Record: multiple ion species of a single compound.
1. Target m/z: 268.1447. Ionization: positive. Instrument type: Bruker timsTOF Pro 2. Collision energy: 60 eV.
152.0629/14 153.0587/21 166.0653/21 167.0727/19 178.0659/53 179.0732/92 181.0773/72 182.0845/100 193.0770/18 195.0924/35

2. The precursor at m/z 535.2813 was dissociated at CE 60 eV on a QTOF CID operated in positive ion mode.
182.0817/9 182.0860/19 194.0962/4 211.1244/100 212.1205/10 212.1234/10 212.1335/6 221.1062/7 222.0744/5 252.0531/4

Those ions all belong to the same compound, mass 267.1374 from 268.1447 as [M+H]+; 267.1370 from 535.2813 as [2M+H]+.
Elemental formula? C16H17N3O. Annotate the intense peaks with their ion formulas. from the [2M+H]+ precursor, 212.1205 C13H14N3+, 211.1244 C14H15N2+, 182.0860 C12H10N2+. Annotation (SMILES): C(=O)(CN)Nc1ccc2c(c1)c1ccccc1n2CC.
